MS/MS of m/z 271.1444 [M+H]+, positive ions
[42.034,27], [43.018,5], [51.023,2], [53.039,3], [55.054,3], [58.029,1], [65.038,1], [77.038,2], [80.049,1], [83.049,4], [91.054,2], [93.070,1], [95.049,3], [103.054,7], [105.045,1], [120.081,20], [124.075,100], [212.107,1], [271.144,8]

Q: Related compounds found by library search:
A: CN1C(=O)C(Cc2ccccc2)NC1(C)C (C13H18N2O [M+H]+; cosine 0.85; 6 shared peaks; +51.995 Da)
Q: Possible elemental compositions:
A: C8H20ClFN6O (0.0 ppm), C16H18N2O2 (+1.1 ppm), C13H22ClF3 (+3.4 ppm), C8H22N4O4S (+3.5 ppm), C11H19ClN6 (+4.3 ppm); 10 CHNOPSFCl formulas within 5 ppm
Q: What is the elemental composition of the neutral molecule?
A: C16H18N2O2
Q: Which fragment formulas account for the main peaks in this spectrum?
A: 124.075 C7H10NO+; 120.081 C8H10N+; 103.054 C8H7+; 43.018 C2H3O+; 42.034 C2H4N+
Q: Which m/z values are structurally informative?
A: 120.081 = phenylalanine immonium, 77.038 = phenyl
Q: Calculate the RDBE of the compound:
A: 9
Q: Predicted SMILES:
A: Cc1ccc(C2NC(Cc3ccccc3)C(=O)N2C)o1
Q: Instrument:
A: Orbitrap ID-X, MSn scans merged into one pseudo-MS2
Q: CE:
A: merged NCE 15/20/40/60
